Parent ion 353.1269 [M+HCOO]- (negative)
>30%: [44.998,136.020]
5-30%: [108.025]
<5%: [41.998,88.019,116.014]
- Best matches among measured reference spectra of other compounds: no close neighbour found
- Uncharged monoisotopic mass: 308.1285
- Which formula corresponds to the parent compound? C14H17FN4O3
- Which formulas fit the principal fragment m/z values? 136.020 C7H3FNO-, 108.025 C6H3FN-, 88.019 C6H2N-
- Proposed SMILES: NCC1CN(C(=O)NCc2noc3ccc(F)cc23)CCO1
- MS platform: Orbitrap ID-X
- CE: NCE 60
